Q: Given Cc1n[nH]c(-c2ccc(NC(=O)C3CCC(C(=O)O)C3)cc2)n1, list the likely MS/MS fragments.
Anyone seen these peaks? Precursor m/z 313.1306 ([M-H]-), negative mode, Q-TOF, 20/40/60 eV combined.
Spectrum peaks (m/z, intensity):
313.1312[100] [C16H17N4O3-]
173.0837[96] [C9H9N4-]
269.1406[37] [C15H17N4O-]
131.0485[19] [C9H7O-]
118.0657[12] [C8H8N-]
104.0495[6] [C7H6N-]
172.0750[6] [C11H10NO-]
117.0451[5]
145.0770[4]
157.0401[4]
130.0533[4]
241.1344[3]
213.1030[3]
